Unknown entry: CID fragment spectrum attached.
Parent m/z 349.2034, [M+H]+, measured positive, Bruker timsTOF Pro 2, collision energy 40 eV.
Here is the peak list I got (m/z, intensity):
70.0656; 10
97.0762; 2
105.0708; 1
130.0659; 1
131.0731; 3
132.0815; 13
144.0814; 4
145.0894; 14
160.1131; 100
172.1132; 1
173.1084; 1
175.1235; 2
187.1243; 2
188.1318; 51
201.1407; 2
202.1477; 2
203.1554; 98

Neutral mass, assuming [M+H]+: 349.2034 - 1.0073 = 348.1961 Da.
10 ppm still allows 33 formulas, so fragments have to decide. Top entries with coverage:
C18H25FN4O2 -0.1 ppm, 100%
C19H29N2O2P -1.6 ppm, 100%
C20H29ClN2O -2.1 ppm, 99%
C21H24N4O +3.2 ppm, 99%
C14H21FN10 +7.6 ppm, 99%
No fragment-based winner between C21H24N4O and C18H25FN4O2; C21H24N4O is assigned (+3.2 ppm, RDBE 12).
Explaining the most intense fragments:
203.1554 C13H19N2+, loss of C8H6N2O
188.1318 C12H16N2+, loss of C9H9N2O
160.1131 C11H14N+, loss of C10H11N3O
145.0894 C10H11N+, loss of C11H14N3O
144.0814 C10H10N+, loss of C11H15N3O
132.0815 C9H10N+, loss of C12H15N3O
70.0656 C4H8N+, loss of C17H17N3O
The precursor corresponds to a C21H24N4O species with structure Cc1cccc(N2CCN(Cc3nnc(-c4ccccc4)o3)CC2)c1C.
